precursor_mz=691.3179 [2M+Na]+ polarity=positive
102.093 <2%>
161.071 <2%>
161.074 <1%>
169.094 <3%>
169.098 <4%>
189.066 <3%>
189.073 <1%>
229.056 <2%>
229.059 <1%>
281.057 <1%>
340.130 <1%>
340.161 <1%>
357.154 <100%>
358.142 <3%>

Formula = C16H22N4O4
Name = 2-[N-(2-methoxyethyl)-2-(3-methyl-2-oxo-2,3-dihydro-1H-1,3-benzodiazol-1-yl)acetamido]propanamide
Smiles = COCCN(C(=O)Cn1c(=O)n(C)c2ccccc21)C(C)C(N)=O
Instrument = Bruker timsTOF Pro 2
Collision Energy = 60 eV
Ccs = 247.1
